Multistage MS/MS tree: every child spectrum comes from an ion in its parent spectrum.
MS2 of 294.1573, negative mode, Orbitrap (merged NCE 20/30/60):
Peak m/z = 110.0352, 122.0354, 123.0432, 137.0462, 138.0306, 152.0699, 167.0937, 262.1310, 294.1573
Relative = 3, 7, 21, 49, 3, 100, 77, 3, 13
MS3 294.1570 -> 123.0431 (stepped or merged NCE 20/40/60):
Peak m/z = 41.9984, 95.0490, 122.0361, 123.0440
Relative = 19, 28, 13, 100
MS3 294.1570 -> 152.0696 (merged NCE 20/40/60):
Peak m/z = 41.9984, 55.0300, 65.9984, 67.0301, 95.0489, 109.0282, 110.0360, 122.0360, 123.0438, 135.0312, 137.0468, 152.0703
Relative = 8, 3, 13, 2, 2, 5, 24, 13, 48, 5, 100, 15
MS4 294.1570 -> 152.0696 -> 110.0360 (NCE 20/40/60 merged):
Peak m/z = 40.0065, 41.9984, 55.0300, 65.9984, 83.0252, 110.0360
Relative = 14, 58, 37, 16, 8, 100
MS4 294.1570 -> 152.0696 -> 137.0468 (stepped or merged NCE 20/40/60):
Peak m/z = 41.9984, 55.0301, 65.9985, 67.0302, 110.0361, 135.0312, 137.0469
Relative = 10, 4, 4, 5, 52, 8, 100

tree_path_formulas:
C13H20N5O3- -(C8H15N2O2)-> C5H5N3O-
C13H20N5O3- -(C7H12NO2)-> C6H8N4O- -(C2H4N)-> C4H4N3O-
C13H20N5O3- -(C7H12NO2)-> C6H8N4O- -(CH3)-> C5H5N4O-
adduct	[M-H]-
formula	C13H21N5O3
smiles	COc1ncnc(N(C)C)c1NC(=O)NC1(C)CCOC1
name	1-[4-(dimethylamino)-6-methoxypyrimidin-5-yl]-3-(3-methyloxolan-3-yl)urea
